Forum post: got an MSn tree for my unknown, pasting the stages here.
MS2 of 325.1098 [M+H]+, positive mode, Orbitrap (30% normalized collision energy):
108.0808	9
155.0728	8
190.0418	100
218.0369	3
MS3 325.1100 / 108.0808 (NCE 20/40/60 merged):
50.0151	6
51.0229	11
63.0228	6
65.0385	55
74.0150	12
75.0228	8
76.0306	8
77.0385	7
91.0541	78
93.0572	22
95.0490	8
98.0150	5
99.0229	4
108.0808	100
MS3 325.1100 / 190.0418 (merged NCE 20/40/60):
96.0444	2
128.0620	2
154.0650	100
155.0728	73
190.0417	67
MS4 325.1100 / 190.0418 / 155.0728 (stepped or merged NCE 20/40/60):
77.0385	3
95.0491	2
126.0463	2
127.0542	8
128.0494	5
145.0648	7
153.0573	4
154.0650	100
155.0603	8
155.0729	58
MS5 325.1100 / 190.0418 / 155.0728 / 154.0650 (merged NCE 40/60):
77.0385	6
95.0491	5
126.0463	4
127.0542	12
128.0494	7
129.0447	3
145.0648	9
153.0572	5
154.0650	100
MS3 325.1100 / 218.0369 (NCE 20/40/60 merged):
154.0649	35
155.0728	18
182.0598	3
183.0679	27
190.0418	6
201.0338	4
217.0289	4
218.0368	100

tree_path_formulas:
C19H18ClN2O+, minus C12H8ClNO gives C7H10N+
C19H18ClN2O+, minus C8H9NO gives C11H9ClN+, minus Cl gives C11H9N+, minus H gives C11H8N+
C19H18ClN2O+, minus C7H9N gives C12H9ClNO+
Formula:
C19H17ClN2O
Proposed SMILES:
Cc1ccccc1NC(=O)Cc1cccn1-c1ccc(Cl)cc1
Identify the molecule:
2-[1-(4-chlorophenyl)-1H-pyrrol-2-yl]-N-(2-methylphenyl)acetamide
